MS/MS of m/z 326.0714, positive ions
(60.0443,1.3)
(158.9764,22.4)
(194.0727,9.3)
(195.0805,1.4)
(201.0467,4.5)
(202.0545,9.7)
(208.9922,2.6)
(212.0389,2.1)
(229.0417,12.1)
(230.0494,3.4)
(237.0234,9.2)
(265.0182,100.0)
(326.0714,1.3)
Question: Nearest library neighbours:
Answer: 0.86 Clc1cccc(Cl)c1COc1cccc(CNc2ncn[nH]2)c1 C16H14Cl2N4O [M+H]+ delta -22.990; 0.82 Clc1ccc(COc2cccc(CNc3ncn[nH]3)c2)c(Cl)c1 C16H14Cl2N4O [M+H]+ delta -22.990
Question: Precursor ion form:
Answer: [M+H]+
Question: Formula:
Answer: C16H17Cl2NO2
Question: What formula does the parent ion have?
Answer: C16H18Cl2NO2+
Question: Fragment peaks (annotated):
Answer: 265.0182 C14H11Cl2O+, 229.0417 C14H10ClO+, 158.9764 C7H5Cl2+
Question: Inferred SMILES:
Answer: OCCNCc1cccc(OCc2ccc(Cl)cc2Cl)c1
Question: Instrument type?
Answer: Orbitrap ID-X
Question: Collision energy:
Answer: 30% (normalized)
